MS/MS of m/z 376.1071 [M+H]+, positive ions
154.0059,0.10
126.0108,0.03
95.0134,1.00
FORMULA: C18H18ClN3O4
FRAGMENTS: 154.0059 C7H5ClNO+, 95.0134 C5H3O2+
SMILES: c1c(NC(=O)C2CCN(C(=O)c3ccoc3)CC2)ccc(C(N)=O)c1Cl
NAME: N-(4-carbamoyl-3-chlorophenyl)-1-(furan-3-carbonyl)piperidine-4-carboxamide
INSTRUMENT: Bruker timsTOF Pro 2
COLLISION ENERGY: 60 eV
CCS: 177.8
